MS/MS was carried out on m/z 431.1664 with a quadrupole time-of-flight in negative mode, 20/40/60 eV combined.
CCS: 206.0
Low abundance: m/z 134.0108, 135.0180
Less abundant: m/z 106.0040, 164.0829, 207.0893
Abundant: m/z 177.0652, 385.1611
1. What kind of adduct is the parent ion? [M+HCOO]-
2. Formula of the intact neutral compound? C16H21F3N6O2
3. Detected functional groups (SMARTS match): amide, methoxy, pyrazole, trifluoromethyl
4. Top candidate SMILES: COCc1nc2n(n1)CC(NC(=O)c1cnn(C(C)C)c1C(F)(F)F)CC2
